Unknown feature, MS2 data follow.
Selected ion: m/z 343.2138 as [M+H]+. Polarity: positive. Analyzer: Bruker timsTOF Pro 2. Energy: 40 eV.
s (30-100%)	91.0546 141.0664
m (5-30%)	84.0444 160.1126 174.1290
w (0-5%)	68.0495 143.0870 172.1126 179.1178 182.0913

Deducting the [M+H]+ adduct from the precursor gives 343.2138 - 1.0073 = 342.2065 Da.
formula_candidates=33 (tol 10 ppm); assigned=C19H26N4O2; error=+2.8 ppm; rdbe=9
Fragment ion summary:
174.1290 C12H16N+, loss of C7H11N3O2
160.1126 C11H14N+, loss of C8H13N3O2
141.0664 C6H9N2O2+, loss of C13H18N2
91.0546 C7H7+, loss of C12H20N4O2; benzyl/tropylium
Here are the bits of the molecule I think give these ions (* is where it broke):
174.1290 *CC1CCN(Cc2ccccc2)C1
160.1126 *C1CCN(Cc2ccccc2)C1
141.0664 *c1cc(=O)n(C)c(=O)n1C
91.0546 *Cc1ccccc1
Final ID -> CN(CC1CCN(Cc2ccccc2)C1)c1cc(=O)n(C)c(=O)n1C | C19H26N4O2
